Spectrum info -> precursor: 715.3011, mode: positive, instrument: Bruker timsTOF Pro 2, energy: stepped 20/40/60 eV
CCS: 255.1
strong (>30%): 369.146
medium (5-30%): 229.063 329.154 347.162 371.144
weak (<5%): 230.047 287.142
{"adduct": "[2M+Na]+", "neutral_mass": "346.1562", "formula": "C15H26N2O5S", "fragments": "369.146 C15H26N2NaO5S+", "smiles": "CS(=O)(=O)N1CCC(C(=O)NC2(CC(=O)O)CCCCC2)CC1"}
